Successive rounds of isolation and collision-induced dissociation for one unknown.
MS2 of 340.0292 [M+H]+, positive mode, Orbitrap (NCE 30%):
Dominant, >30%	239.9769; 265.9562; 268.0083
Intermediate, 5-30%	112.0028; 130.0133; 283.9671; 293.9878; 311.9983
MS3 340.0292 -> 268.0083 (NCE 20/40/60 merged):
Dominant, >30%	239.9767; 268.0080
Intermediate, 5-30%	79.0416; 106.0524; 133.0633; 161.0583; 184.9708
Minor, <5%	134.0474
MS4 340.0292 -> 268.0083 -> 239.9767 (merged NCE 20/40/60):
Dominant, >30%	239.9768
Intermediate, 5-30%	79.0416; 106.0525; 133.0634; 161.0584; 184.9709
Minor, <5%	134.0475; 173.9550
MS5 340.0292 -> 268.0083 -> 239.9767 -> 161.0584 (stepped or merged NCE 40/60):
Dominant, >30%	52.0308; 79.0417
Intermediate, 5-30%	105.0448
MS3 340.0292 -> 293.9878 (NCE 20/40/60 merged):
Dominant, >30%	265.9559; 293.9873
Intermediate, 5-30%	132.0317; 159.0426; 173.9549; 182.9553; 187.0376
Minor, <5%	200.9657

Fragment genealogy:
C13H15BrN3O3+ -(C3H4O2)-> C10H11BrN3O+ -(C2H4)-> C8H7BrN3O+
C13H15BrN3O3+ -(C2H6O)-> C11H9BrN3O2+
Top-ranked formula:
C13H14BrN3O3
Structure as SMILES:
CCOc1nc(C(=O)N(CC)c2ccc(Br)cn2)co1
